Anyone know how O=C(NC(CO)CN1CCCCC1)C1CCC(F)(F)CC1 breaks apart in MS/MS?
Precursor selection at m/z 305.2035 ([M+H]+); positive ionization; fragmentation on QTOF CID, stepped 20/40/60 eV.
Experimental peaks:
x=305.205 y=100,
x=220.115 y=30,
x=200.109 y=50,
x=128.071 y=40,
x=126.072 y=2,
x=99.061 y=9,
x=98.097 y=5,
x=86.098 y=5,
x=79.055 y=4
CCS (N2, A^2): 173.5
